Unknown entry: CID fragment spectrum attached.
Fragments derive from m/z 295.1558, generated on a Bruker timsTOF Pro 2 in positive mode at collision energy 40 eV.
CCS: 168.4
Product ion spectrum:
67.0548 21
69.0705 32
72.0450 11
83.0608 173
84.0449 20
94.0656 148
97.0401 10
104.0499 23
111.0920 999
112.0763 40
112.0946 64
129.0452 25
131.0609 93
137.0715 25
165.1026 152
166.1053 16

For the [M+H]+ case the neutral comes to 295.1558 - 1.0073 = 294.1485 Da.
Searched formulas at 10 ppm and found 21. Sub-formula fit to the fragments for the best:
C17H18N4O +1.6 ppm, 96%
C14H19FN4O2 -2.3 ppm, 96%
C15H23N2O2P -4.0 ppm, 96%
Candidate C17H18N4O preferred (+1.6 ppm, RDBE 11); candidates such as C14H19FN4O2 achieve the same coverage only with more heteroatom kinds.
Product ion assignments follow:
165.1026 C9H13N2O+, loss of C8H6N2
131.0609 C8H7N2+, loss of C9H12N2O
111.0920 C6H11N2+, loss of C11H8N2O
83.0608 C4H7N2+, loss of C13H12N2O
69.0705 C5H9+, loss of C12H10N4O
Top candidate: 2-[3-(3-cyclopentyl-1,2,4-oxadiazol-5-yl)azetidin-1-yl]benzonitrile, C17H18N4O, SMILES N#Cc1ccccc1N1CC(c2nc(C3CCCC3)no2)C1
